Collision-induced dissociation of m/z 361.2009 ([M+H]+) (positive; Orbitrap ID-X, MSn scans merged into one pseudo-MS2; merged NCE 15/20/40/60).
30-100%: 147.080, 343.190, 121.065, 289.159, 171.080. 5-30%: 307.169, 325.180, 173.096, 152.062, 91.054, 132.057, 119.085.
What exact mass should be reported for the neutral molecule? 360.1937
Molecular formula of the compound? C21H28O5
Which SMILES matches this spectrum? CC12C=CC(=O)C=C1CCC1C2C(O)CC2(C)C1CCC2(O)C(=O)CO
What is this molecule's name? prednisolone
